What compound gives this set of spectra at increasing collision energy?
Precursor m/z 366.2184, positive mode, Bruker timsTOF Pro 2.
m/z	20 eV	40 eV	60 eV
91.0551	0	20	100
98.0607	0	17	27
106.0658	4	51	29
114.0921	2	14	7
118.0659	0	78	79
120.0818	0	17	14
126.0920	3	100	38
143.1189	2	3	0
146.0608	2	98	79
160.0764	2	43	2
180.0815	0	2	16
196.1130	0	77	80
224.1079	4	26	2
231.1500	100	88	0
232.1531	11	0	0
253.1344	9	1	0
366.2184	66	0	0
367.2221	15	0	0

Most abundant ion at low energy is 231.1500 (C14H19N2O+); at high energy it is 91.0551 (C7H7+).
What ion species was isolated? [M+H]+
Fragment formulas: 231.1500 C14H19N2O+; 224.1079 C15H14NO+; 196.1130 C14H14N+; 180.0815 C13H10N+; 160.0764 C10H10NO+; 146.0608 C9H8NO+; 126.0920 C7H12NO+; 120.0818 C8H10N+
Suggest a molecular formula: C22H27N3O2
Give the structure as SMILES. Cc1ccc(NC(=O)C(NCCC(=O)N2CCCC2)c2ccccc2)cc1
